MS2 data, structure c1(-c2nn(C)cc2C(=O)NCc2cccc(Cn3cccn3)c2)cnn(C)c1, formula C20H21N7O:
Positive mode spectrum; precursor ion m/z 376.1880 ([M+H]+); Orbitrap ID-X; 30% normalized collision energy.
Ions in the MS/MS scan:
m/z	I
105.070	0.027
163.098	0.021
187.061	0.027
189.077	1.000
263.129	0.110
265.145	0.054
279.124	0.029
280.156	0.038
290.140	0.021
291.124	0.087
308.151	0.155
